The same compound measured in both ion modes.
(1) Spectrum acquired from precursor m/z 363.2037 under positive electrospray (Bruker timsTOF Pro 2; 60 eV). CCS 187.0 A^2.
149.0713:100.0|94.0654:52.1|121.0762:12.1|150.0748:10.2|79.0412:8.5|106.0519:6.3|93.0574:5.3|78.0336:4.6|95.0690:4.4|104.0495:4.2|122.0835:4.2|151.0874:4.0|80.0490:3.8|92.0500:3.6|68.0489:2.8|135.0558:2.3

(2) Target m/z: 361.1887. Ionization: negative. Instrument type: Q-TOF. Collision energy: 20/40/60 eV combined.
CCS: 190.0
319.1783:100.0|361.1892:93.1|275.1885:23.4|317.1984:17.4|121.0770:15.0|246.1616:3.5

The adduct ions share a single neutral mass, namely 362.1964 from 363.2037 as [M+H]+; 362.1960 from 361.1887 as [M-H]-.
formula: C18H26N4O4
fragments: from the [M+H]+ precursor, 149.0713 C8H9N2O+, 121.0762 C7H9N2+, 94.0654 C6H8N+, 93.0574 C6H7N+, 78.0336 C5H4N+
smiles: CC(=O)N(CC(=O)O)C1CCCN(C(=O)c2ccc(N(C)C)nc2)CC1
name: 2-(N-{1-[6-(dimethylamino)pyridine-3-carbonyl]azepan-4-yl}acetamido)acetic acid
